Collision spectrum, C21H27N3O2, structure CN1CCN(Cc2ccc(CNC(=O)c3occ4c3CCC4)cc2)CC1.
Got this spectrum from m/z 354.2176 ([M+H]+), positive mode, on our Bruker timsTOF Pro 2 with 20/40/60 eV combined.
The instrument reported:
m/z (Th);RelativeIntensity;label
135.045;1000;C8H7O2+
354.219;522;C21H28N3O2+
254.118;446;C16H16NO2+
226.123;72;C15H16NO+
77.039;64;C6H5+
109.065;61;C7H9O+
91.055;34;C7H7+
99.092;30;C5H11N2+
